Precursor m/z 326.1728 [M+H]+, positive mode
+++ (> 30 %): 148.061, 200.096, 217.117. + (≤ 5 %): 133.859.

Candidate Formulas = C18H22F3NO (+0.5 ppm), C16H19N7O (+1.3 ppm), C13H20FN7O2 (-2.2 ppm), C21H21F2N (+4.1 ppm), C10H21F2N7O3 (-5.8 ppm); 33 CHNOPSFCl formulas within 10 ppm
Formula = C16H19N7O
Fragments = 217.117 C10H13N6+, 148.061 C6H6N5+
Smiles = Cc1ncccc1OC1CCN(c2nc(N)c3cnn(C)c3n2)C1
Instrument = Bruker timsTOF Pro 2
Collision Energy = stepped 20/40/60 eV
Ccs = 194.8
